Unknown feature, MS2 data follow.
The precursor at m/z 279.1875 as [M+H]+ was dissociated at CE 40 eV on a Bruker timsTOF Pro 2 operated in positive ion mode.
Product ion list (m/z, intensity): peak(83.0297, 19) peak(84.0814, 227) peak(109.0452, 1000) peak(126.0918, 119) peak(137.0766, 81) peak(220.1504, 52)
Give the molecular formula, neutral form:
C16H23FN2O
Give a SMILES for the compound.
CC(=O)NC1CCCN(CC(C)c2ccc(F)cc2)C1
What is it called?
N-{1-[2-(4-fluorophenyl)propyl]piperidin-3-yl}acetamide
